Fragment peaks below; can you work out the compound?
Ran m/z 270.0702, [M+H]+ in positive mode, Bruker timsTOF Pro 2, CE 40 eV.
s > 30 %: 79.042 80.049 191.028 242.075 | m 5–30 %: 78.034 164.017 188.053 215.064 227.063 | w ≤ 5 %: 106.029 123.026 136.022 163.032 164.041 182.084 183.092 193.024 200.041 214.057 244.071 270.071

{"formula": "C14H11N3OS", "smiles": "Cc1ccc2nc(NC(=O)c3ccncc3)sc2c1"}
